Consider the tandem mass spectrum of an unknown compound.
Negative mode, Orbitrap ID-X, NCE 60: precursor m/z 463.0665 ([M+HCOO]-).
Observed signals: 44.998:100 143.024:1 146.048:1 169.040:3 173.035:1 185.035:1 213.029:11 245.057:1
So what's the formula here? C19H10F4N4O3. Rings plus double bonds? 15. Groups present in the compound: benzene ring; trifluoromethyl; aryl fluoride. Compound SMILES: O=c1ccn(-c2cccc(F)c2)nc1-c1nc(-c2ccc(OC(F)(F)F)cc2)no1.
